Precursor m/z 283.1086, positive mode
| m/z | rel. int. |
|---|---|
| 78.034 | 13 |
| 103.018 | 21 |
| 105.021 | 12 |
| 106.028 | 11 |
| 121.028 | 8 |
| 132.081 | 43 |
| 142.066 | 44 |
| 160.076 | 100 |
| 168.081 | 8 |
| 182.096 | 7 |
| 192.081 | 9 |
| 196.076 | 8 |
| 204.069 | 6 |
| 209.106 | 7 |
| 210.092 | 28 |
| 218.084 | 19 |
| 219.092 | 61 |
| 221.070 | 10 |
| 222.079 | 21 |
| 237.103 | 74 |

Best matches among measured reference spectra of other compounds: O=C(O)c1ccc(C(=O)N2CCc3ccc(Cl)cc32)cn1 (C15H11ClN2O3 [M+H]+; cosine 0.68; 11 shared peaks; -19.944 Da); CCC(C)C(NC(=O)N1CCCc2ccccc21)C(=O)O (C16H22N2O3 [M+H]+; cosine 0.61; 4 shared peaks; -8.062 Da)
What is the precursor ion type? [M+H]+
Neutral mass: 282.1004
Formula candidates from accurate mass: C16H14N2O3 (+3.1 ppm), C10H15N6O2P (+6.8 ppm), C11H20F2N2S2 (-8.1 ppm), C13H18N2O3S (-8.8 ppm); 32 CHNOPSFCl formulas within 10 ppm
Chemical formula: C16H14N2O3
Count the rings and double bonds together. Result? 11
Tentative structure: Cc1cccc2c1N(C(=O)c1ccc(C(=O)O)nc1)CC2
MS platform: Bruker timsTOF Pro 2
Collision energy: 40 eV
Collision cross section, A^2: 166.1
